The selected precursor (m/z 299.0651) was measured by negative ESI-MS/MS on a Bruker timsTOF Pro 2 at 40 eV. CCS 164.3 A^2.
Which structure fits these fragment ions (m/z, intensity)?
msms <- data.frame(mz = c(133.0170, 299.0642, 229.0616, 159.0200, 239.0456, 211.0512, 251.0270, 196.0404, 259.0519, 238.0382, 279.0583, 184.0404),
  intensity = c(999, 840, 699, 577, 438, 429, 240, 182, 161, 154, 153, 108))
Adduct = [M-H]-
Formula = C13H11F3N2O3
Smiles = O=C(c1ccc2oc(=O)[nH]c2c1)N1CCCC1C(F)(F)F
